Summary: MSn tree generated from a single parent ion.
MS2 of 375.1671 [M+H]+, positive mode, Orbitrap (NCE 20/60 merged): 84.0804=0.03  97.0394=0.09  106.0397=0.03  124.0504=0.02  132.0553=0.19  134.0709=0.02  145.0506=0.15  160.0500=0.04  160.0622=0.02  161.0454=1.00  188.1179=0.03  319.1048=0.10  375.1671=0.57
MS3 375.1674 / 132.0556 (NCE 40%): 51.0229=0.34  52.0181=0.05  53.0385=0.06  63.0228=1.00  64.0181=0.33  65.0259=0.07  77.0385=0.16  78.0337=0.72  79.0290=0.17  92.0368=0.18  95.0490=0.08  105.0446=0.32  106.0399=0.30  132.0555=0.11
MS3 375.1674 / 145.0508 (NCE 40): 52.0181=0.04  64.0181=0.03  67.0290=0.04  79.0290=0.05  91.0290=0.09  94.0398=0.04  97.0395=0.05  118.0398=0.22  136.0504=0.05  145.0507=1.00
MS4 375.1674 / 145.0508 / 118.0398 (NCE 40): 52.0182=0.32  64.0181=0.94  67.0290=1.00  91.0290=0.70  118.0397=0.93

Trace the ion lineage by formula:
C19H19N8O+, minus C12H13N5O gives C7H6N3+
{"formula": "C19H18N8O", "smiles": "CCC(C)n1ncc2c(-c3nc(-c4cnc5cnccn45)no3)cc(C)nc21"}
